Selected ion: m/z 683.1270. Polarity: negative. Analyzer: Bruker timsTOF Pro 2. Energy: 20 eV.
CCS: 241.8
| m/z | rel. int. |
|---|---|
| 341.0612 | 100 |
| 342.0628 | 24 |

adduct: [2M-H]-
formula: C17H14N2O4S
rdbe: 12
